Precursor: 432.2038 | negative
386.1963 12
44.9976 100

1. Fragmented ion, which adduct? [M+HCOO]-
2. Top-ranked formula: C23H25N5O
3. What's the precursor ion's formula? C24H26N5O3-
4. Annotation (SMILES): Cc1ccc(Nc2ccc(N3CCN(C(=O)Cc4ccccc4)CC3)nn2)cc1
5. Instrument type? Orbitrap ID-X
6. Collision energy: merged NCE 20/30/60
